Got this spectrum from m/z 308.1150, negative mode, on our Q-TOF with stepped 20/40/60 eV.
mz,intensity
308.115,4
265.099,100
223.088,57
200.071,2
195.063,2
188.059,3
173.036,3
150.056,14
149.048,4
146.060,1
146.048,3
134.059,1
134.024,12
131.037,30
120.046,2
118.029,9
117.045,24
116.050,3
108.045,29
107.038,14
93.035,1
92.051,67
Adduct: [M-H]-
Formula: C16H15N5O2
Smiles: CC(=O)Nc1ccccc1OCc1nnnn1-c1ccccc1
